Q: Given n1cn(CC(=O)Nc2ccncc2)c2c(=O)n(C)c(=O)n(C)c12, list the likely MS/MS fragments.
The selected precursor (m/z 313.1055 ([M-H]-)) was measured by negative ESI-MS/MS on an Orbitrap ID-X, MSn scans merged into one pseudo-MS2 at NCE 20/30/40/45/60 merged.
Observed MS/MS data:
Intense, over 30%	164.0338 179.0571 313.1063
Moderate, 5 to 30%	65.9985 79.0176 79.0301 94.0411 107.0126 122.0360 135.0075 135.0313 136.0511
Faint, up to 5%	41.9984 92.0255 136.0391 219.0523
